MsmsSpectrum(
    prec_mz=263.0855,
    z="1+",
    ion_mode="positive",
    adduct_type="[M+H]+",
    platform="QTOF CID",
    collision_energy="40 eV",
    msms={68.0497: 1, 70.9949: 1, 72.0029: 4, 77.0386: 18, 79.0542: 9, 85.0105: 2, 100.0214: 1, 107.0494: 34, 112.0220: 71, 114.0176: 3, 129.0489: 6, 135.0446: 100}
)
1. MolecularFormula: C13H14N2O2S
2. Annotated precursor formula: C13H15N2O2S+
3. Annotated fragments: 135.0446 C8H7O2+; 112.0220 C5H6NS+; 107.0494 C7H7O+; 79.0542 C6H7+; 77.0386 C6H5+
4. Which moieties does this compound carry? amide, phenol, benzene ring, thiazole
5. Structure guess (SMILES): Cc1ccc(O)c(C(=O)NCc2nc(C)cs2)c1
